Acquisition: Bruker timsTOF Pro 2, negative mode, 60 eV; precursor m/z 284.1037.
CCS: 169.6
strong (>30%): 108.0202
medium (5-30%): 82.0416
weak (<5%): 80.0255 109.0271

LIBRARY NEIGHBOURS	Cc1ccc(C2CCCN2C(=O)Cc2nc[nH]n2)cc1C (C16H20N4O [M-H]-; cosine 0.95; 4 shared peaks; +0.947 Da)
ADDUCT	[M-H]-
NEUTRAL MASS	285.1113
CANDIDATE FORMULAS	C15H15N3O3 (-1.3 ppm), C10H15F4N3O2 (+3.3 ppm), C15H18ClF2N (+4.9 ppm), C12H22ClF2NS (-6.9 ppm), C14H20ClNO3 (-7.7 ppm); 28 CHNOPSFCl formulas within 10 ppm
FORMULA	C15H15N3O3
FRAGMENTS	108.0202 C4H2N3O-; 82.0416 C3H4N3-
RDBE	10
SMILES	O=C(O)c1n[nH]cc1NC(=O)C1CCCc2ccccc21
